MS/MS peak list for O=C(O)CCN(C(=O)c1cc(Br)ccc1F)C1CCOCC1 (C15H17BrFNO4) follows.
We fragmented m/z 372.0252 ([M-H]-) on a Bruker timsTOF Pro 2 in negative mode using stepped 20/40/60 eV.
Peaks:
- over 30%: 78.9191, 172.9422, 300.0043, 372.0270
